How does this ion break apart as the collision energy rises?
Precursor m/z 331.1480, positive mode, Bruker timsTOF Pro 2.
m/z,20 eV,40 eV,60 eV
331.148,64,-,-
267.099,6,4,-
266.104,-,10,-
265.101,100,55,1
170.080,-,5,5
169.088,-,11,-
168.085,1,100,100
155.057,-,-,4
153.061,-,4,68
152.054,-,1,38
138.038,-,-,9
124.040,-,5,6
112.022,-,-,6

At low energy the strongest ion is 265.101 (C13H17N2O2S+), but at high energy 168.085 (C9H14NS+) outgrows it.
Q: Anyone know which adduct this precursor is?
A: [M+H]+
Q: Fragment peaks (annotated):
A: 265.101 C13H17N2O2S+, 168.085 C9H14NS+, 153.061 C8H11NS+, 152.054 C8H10NS+
Q: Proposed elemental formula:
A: C18H22N2O2S
Q: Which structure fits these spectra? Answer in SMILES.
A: CC(c1nc(C(C)(C)C)cs1)N1C(=O)C2C3C=CC(C3)C2C1=O
